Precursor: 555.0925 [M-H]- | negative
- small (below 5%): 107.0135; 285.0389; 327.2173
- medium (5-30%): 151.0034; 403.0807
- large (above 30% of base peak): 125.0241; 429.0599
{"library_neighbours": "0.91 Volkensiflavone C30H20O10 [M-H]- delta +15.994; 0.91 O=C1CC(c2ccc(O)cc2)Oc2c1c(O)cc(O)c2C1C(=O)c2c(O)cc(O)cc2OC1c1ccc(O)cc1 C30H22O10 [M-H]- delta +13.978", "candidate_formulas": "C14H25F5N2O13S (0.0 ppm), C21H23Cl2F5N6S (-0.8 ppm), C22H30ClFO9S2 (-1.1 ppm), C30H20O11 (-1.4 ppm), C18H25F5N2O8S2 (+4.5 ppm); 407 CHNOPSFCl formulas within 5 ppm", "formula": "C30H20O11", "fragments": "429.0599 C24H13O8-; 403.0807 C23H15O7-; 151.0034 C7H3O4-; 125.0241 C6H5O3-", "rdbe": "21", "class": "Biflavonoids and polyflavonoids", "smiles": "O=C1c2c(O)cc(O)cc2OC(c2ccc(O)c(O)c2)C1c1c(O)cc(O)c2c(=O)cc(-c3ccc(O)cc3)oc12", "name": "3'-Hydroxy-Volkensiflavon", "reported_from": "Garcinia nervosa", "instrument": "Orbitrap ID-X", "collision_energy": "NCE 30"}
